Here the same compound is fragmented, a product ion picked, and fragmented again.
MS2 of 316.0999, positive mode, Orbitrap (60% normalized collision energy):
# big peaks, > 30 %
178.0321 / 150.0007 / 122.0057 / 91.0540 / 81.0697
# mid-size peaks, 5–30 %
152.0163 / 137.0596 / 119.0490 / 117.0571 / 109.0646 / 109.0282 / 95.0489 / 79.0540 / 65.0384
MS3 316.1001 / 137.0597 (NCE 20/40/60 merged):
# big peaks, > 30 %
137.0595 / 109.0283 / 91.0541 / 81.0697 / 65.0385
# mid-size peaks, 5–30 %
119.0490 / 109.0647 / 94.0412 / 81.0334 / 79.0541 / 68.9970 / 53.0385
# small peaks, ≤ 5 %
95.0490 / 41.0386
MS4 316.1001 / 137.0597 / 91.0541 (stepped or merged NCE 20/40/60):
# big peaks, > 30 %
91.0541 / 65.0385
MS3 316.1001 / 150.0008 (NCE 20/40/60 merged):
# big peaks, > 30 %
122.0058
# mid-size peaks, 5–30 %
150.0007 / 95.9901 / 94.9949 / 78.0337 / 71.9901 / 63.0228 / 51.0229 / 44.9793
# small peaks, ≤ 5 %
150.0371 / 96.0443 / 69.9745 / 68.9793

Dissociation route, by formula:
C17H18NO3S+, minus C9H9NOS gives C8H9O2+, minus CH2O2 gives C7H7+
C17H18NO3S+, minus C10H14O2 gives C7H4NOS+
Give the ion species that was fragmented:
[M+H]+
Anyone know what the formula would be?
C17H17NO3S
Putative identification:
2-[2-(4-Ethoxy-phenoxy)-ethylsulfanyl]-benzooxazole
Tentative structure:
CCOc1ccc(OCCSc2nc3ccccc3o2)cc1
